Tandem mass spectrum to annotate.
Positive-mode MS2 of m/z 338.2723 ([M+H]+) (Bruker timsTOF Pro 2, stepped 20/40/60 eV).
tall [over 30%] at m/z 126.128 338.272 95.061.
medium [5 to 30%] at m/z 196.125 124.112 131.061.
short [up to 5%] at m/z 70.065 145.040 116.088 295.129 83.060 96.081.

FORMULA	C18H32FN5
SMILES	CC(NCC1CC(F)CN1Cc1nccn1C)C1CCN(C)CC1
